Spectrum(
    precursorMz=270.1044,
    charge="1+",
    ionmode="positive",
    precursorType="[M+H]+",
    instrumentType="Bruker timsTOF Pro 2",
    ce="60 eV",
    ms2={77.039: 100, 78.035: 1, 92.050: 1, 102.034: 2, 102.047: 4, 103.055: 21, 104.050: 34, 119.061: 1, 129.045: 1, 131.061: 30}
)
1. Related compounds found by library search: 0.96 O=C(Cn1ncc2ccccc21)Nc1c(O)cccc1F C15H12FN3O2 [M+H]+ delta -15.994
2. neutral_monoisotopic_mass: 269.0964
3. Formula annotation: C15H12FN3O
4. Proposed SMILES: O=C(Cn1ncc2ccccc21)Nc1ccc(F)cc1
